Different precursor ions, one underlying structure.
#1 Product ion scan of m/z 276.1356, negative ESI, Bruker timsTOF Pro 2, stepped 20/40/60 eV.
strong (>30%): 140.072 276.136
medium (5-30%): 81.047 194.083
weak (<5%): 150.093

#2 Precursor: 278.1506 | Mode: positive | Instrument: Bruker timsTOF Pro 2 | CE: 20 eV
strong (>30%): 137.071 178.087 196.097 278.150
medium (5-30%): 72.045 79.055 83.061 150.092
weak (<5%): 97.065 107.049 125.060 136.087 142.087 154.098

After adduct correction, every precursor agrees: 277.1429 from 276.1356 as [M-H]-; 277.1433 from 278.1506 as [M+H]+.
FORMULA: C14H19N3O3
FRAGMENTS: from the [M-H]- precursor, 194.083 C10H12NO3-, 140.072 C7H10NO2-, 81.047 C4H5N2-
SMILES: Cc1cnn(CCC(=O)NC2CC(C(=O)O)C3CC23)c1
